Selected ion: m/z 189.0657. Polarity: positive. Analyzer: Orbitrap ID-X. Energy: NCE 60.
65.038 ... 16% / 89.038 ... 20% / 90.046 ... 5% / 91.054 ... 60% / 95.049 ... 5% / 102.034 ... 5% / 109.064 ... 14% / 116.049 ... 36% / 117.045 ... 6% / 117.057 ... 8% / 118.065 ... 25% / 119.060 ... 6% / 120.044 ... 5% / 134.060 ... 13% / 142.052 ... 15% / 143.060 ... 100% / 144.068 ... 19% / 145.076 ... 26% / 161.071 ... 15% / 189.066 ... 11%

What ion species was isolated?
[M+H]+
Calc. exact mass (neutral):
188.0586
MolecularFormula:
C10H8N2O2
Interpreted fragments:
161.071 C9H9N2O+, 145.076 C9H9N2+, 144.068 C9H8N2+, 143.060 C9H7N2+, 142.052 C9H6N2+
Elucidated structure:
Cc1cc2nccnc2cc1C(=O)O
